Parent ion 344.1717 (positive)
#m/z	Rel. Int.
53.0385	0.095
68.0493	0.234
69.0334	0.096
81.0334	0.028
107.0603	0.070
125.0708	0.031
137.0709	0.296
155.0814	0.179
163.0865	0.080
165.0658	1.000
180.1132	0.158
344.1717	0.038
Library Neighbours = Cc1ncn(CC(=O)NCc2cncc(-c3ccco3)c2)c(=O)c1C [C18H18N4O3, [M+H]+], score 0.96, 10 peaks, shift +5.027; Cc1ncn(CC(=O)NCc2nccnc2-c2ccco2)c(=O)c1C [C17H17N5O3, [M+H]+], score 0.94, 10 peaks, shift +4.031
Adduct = [M+H]+
Neutral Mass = 343.1644
Candidate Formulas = C17H21N5O3 (0.0 ppm), C9H23ClFN9O2 (-0.9 ppm), C14H25ClF3N3O (+1.7 ppm), C14H28ClF2N3S (-4.7 ppm); 21 CHNOPSFCl formulas within 5 ppm
Formula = C17H21N5O3
Precursor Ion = C17H22N5O3+
Smiles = c1(C2CC2)ccc(=O)n(CCNC(=O)Cn2cnc(C)c(C)c2=O)n1
Instrument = Orbitrap ID-X, MSn scans merged into one pseudo-MS2
Collision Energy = merged NCE 20/30/40/60
